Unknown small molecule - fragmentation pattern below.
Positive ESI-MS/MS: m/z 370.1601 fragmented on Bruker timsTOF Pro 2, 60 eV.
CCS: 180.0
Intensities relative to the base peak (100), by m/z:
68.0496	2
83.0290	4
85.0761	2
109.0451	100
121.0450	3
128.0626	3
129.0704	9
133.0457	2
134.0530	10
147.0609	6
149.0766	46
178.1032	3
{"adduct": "[M+H]+", "formula": "C17H24FN3O3S", "smiles": "CS(=O)(=O)N1CCN(C(=O)CN2CCCC2c2ccc(F)cc2)CC1"}
